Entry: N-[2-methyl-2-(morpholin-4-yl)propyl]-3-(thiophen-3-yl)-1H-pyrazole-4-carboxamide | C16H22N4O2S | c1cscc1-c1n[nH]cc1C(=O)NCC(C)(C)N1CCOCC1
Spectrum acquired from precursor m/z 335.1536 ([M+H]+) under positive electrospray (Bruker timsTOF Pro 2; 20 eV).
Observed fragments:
88.076 24
177.012 336
248.086 999
335.154 935
Ion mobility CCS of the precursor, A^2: 178.7
